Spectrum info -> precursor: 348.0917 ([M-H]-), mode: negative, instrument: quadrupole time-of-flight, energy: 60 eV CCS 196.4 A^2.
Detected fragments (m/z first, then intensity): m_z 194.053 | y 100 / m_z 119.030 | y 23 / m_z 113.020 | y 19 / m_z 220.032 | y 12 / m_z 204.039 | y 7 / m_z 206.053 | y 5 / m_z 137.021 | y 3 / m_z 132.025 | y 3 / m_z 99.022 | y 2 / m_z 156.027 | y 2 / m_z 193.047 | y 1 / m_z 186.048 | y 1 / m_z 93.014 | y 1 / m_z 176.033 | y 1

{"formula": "C15H13F2N5O3", "smiles": "c1ccc(F)c(F)c1-c1cc(NC(=O)COCc2nc(C)no2)[nH]n1"}
